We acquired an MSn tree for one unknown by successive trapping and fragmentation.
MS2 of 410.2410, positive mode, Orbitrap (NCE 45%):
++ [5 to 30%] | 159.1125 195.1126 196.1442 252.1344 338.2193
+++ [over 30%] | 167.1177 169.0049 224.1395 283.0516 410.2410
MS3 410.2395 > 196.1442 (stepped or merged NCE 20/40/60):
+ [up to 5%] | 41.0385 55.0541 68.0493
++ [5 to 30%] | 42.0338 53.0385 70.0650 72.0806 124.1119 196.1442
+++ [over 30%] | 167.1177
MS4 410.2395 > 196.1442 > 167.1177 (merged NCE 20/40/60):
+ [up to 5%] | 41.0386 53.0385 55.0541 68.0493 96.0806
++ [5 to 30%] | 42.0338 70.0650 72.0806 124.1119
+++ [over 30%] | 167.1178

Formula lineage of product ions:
C19H32N5O5+ -(C9H14N2O4)-> C10H18N3O+ -(CH3N)-> C9H15N2O+
Adduct	[M+H]+
Formula	C19H31N5O5
Smiles	CCCN1CCC2(CC1)NC(=O)N(CC(=O)N1CCN(C(=O)OCC)CC1)C2=O
